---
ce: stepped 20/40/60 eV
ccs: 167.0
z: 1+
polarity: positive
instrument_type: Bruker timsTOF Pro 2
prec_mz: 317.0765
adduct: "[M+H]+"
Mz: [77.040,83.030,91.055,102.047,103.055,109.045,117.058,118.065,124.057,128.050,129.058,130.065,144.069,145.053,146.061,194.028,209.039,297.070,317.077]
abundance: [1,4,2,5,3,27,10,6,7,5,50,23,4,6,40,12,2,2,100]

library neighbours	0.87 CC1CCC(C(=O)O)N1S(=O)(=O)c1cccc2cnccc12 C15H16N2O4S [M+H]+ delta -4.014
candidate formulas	C13H14F2N2O3S (-0.3 ppm), C12H16ClF3O4 (+1.0 ppm), C15H12N2O6 (-1.0 ppm), C16H13FN2O2S (+3.3 ppm), C11H22ClO4PS (+8.6 ppm); 76 CHNOPSFCl formulas within 10 ppm
formula	C16H13FN2O2S
fragments	194.028 C9H8NO2S+, 130.065 C9H8N+, 109.045 C7H6F+
smiles	O=S(=O)(NCc1ccc(F)cc1)c1cccc2cnccc12
